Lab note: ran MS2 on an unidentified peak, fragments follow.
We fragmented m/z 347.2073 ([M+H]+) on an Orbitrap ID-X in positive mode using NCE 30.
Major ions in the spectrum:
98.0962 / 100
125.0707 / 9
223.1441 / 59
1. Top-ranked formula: C18H26N4O3
2. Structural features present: amide; lactam; piperidine; pyrimidine
3. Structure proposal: Cc1ncnc(OCC2CCN(C(=O)C3CCC(=O)NC3)CC2)c1C
